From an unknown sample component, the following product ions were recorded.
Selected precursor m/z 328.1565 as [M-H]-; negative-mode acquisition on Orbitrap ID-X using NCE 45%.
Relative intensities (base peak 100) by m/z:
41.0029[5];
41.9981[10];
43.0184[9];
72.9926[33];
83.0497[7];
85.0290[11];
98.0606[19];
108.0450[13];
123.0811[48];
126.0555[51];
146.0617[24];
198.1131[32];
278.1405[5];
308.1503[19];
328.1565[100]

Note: [M-H]- assumed; M = 328.1565 + 1.0073 = 329.1638 Da.
Accurate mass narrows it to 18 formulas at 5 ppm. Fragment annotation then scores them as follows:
C16H24FNO5 -0.2 ppm, 100%
C14H26F3NO2S +0.4 ppm, 95%
C9H24FN7O3S -2.3 ppm, 95%
C9H21F2N7O4 +4.5 ppm, 87%
The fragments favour C16H24FNO5 (-0.2 ppm; RDBE 5).
Peak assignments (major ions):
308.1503 C16H22NO5-, loss of hydrogen fluoride (FH)
198.1131 C10H16NO3-, loss of C6H7FO2
146.0617 C6H9FNO2-, loss of C10H14O3
126.0555 C6H8NO2-, loss of C10H15FO3
123.0811 C8H11O-, loss of C8H12FNO4
108.0450 C6H6NO-, loss of C10H17FO4
98.0606 C5H8NO-, loss of C11H15FO4
85.0290 C4H5O2-, loss of C12H18FNO3
72.9926 C2HO3-, loss of C14H22FNO2
Likely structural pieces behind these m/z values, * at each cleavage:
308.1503 *C1(C(=O)N2CCC(C3CCC(C(=O)O)O3)CC2)CCOCC1
198.1131 *N1CCC(C2CCC(C(=O)O)O2)CC1
146.0617 *N(*)C(=O)C1(F)CCOCC1
108.0450 *C(=O)N1CCC(*)CC1
The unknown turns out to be (2R,5S)-5-[1-(4-fluorooxane-4-carbonyl)piperidin-4-yl]oxolane-2-carboxylic acid; its formula is C16H24FNO5 and its SMILES is O=C(O)C1CCC(C2CCN(C(=O)C3(F)CCOCC3)CC2)O1.
